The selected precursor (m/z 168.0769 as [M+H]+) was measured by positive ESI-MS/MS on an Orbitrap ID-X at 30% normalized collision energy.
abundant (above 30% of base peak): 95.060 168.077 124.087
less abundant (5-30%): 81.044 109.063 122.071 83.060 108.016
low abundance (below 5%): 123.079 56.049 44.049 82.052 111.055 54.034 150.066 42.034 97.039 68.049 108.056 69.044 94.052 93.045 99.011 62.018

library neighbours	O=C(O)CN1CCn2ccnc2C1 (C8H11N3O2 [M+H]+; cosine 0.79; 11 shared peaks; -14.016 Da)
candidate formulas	C7H9N3O2 (+0.9 ppm)
formula	C7H9N3O2
neutral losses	CO2 (carbon dioxide) to 124.087
smiles	CN(CC(=O)O)c1cnccn1
